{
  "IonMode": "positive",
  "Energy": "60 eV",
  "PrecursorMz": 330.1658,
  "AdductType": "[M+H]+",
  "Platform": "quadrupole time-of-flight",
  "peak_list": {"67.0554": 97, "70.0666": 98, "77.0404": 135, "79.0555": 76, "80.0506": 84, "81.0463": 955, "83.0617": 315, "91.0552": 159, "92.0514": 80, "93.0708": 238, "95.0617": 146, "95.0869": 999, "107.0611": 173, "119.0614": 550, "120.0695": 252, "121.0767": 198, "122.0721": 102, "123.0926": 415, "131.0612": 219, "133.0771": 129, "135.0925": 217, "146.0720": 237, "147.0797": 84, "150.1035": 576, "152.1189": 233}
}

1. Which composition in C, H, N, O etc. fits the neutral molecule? C15H24FN3O2S
2. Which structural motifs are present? sulfonamide; piperidine; pyrazole
3. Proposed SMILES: O=S(=O)(CC1CCCC1CF)N1CCCC(c2ccn[nH]2)C1
4. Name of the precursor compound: rac-1-{[(1R,2R)-2-(fluoromethyl)cyclopentyl]methanesulfonyl}-3-(1H-pyrazol-5-yl)piperidine
